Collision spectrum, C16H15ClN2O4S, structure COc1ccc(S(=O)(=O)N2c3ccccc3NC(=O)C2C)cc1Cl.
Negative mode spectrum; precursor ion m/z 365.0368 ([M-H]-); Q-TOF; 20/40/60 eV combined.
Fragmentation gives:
strong (>30%): 204.973 [C7H6ClO3S-]
medium (5-30%): 111.001 [C6H4Cl-] 141.011 [C7H6ClO-] 159.056 [C9H7N2O-]
Collision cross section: 172.3
